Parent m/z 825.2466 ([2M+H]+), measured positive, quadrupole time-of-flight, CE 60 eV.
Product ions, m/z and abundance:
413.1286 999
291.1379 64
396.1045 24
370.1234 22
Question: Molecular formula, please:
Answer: C20H20N4O4S
Question: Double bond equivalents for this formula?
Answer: 13
Question: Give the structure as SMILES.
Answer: Cc1cc(C)n(-c2cccc(NC(=O)c3ccc(S(=O)(=O)CC(N)=O)cc3)c2)n1
